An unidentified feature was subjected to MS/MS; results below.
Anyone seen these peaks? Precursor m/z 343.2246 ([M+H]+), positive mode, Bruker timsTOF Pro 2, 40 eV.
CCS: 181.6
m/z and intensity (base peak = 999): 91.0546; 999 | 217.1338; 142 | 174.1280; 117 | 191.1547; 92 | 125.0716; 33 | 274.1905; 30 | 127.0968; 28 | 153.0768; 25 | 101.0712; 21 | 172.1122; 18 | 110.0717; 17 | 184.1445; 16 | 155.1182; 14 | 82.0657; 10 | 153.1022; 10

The [M+H]+ assignment implies a neutral mass of 343.2246 - 1.0073 = 342.2173 Da.
Mass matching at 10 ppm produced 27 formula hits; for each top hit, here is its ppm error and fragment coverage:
C18H26N6O +1.5 ppm, 100%
C15H27FN6O2 -1.8 ppm, 88%
C16H31N4O2P -3.3 ppm, 88%
C15H30N6OS -8.3 ppm, 88%
C18H31FN2OS +9.4 ppm, 85%
The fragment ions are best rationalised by C18H26N6O (delta +1.5 ppm, RDBE 9).
Going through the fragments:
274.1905 C16H24N3O+, loss of C2H3N3
217.1338 C13H17N2O+, loss of C5H10N4
191.1547 C12H19N2+, loss of C6H8N4O
174.1280 C12H16N+, loss of C6H11N5O
125.0716 C6H9N2O+, loss of C12H18N4
91.0546 C7H7+, loss of C11H20N6O; benzyl/tropylium
It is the C18H26N6O compound drawn as CC(Cn1cncn1)NC(=O)NC1CN(Cc2ccccc2)CC1C.
